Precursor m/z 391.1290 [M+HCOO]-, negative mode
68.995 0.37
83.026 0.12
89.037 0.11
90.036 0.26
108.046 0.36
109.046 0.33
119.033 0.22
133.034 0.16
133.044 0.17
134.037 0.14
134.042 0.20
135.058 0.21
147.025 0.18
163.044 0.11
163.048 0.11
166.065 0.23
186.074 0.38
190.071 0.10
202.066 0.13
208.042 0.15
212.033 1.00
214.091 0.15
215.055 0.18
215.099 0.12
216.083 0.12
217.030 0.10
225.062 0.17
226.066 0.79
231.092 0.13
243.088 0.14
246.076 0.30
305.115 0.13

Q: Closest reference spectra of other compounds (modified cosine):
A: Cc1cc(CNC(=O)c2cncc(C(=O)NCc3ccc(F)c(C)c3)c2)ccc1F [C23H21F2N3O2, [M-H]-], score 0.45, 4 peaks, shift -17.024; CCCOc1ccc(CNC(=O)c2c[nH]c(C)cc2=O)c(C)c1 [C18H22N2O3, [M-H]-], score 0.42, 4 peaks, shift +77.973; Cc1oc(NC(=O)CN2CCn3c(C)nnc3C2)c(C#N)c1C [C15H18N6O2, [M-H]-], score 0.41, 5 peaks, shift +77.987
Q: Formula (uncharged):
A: C16H18F4N2O2
Q: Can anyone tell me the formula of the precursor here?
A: C17H19F4N2O4-
Q: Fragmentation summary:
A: 212.033 C10H5F3NO-, 134.042 C5H6F2NO-, 109.046 C7H6F-, 108.046 C6H6NO-, 68.995 CF3-
Q: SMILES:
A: CC(=O)NC1CCC(C(F)(F)F)N(C(=O)c2cc(C)cc(F)c2)C1
Q: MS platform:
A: Bruker timsTOF Pro 2
Q: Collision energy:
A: 60 eV
Q: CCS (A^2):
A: 182.2
